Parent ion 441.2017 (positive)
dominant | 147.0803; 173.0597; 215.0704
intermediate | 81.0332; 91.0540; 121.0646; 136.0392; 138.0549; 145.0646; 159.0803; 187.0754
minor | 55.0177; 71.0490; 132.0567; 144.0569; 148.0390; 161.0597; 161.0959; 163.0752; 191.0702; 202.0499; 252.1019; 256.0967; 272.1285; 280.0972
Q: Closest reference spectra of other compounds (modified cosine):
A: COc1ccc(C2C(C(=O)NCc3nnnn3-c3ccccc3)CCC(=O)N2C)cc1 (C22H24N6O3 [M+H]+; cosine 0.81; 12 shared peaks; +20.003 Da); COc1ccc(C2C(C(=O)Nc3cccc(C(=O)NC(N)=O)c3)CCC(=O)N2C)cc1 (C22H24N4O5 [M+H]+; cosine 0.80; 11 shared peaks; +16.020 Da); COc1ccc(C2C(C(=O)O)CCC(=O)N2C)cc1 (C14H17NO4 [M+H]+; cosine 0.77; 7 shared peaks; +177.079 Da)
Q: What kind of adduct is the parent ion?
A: [M+H]+
Q: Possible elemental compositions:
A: C11H31Cl2FN10O3 (+0.6 ppm), C24H28N2O6 (-0.7 ppm), C18H29FN8S2 (+0.8 ppm), C20H30ClFN6S (+4.3 ppm); 84 CHNOPSFCl formulas within 5 ppm
Q: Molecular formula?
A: C24H28N2O6
Q: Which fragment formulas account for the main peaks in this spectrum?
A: 215.0704 C13H11O3+; 187.0754 C12H11O2+; 173.0597 C11H9O2+; 159.0803 C11H11O+; 147.0803 C10H11O+
Q: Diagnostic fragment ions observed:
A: 91.0540 = benzyl/tropylium
Q: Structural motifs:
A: amide, lactam, methoxy, benzene ring
Q: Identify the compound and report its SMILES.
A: COCCCNC(=O)C1CCC(=O)N(c2ccc3c(c2)OCO3)C1c1ccc(OC)cc1
Q: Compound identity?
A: 1-(2H-1,3-BENZODIOXOL-5-YL)-2-(4-METHOXYPHENYL)-N-(3-METHOXYPROPYL)-6-OXOPIPERIDINE-3-CARBOXAMIDE
Q: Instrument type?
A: Orbitrap ID-X
Q: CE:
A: 60% (normalized)
